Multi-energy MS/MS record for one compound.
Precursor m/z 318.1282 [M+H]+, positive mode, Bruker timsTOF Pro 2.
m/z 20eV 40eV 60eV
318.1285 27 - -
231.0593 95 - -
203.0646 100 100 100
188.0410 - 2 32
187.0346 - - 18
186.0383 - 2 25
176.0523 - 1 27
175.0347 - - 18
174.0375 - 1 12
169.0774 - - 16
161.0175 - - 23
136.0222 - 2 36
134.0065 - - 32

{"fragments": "231.0593 C12H11N2OS+; 203.0646 C11H11N2S+; 188.0410 C10H8N2S+; 187.0346 C10H7N2S+; 186.0383 C11H8NS+; 176.0523 C10H10NS+; 175.0347 C9H7N2S+; 174.0375 C10H8NS+", "formula": "C16H19N3O2S", "smiles": "O=C(C1CCCN1c1nc2ccccc2s1)N1CCOCC1", "name": "2-[2-(morpholine-4-carbonyl)pyrrolidin-1-yl]-1,3-benzothiazole"}
